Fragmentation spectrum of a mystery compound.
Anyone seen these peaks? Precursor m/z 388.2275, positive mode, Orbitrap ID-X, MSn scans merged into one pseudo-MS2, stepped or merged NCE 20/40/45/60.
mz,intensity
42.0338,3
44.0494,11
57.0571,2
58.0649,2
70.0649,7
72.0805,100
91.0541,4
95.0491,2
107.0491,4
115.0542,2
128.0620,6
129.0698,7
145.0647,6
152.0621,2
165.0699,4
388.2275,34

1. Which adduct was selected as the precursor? [M+H]+
2. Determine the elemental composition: C26H29NO2
3. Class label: Phenylpropanoids and polyketides > Stilbenes
4. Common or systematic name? 4-Hydroxytamoxifen
5. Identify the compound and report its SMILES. CCC(=C(c1ccc(O)cc1)c1ccc(OCCN(C)C)cc1)c1ccccc1
